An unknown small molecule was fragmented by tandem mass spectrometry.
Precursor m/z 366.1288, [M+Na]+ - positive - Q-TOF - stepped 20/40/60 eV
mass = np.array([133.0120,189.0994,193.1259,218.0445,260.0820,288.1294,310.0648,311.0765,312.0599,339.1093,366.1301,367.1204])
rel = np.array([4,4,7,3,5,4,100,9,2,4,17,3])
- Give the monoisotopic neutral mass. 343.1388
- What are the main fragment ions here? 310.0648 C11H17N3NaO2S2+; 260.0820 C11H15N3NaOS+
- What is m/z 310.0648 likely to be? C11H17N3NaO2S2+
- In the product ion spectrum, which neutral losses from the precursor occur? C4H8 (butene) to 310.0648
- Neutral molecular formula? C15H25N3O2S2
- Ring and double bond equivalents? 5
- What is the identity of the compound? 1-[1-(2-cyclopropyl-1,3-thiazol-4-yl)ethyl]-3-[2-(2-methylpropane-2-sulfinyl)ethyl]urea
- SMILES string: CC(NC(=O)NCCS(=O)C(C)(C)C)c1csc(C2CC2)n1
